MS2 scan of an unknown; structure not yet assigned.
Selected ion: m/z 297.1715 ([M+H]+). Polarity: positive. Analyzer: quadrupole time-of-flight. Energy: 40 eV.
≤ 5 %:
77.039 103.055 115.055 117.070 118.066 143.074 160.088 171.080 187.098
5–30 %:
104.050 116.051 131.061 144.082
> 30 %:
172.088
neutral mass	296.1637
formula	C17H20N4O
groups	amide; benzene ring
smiles	c1(-c2n[nH]c(C)n2)cccc(CNC(=O)C2CC2C2CC2)c1
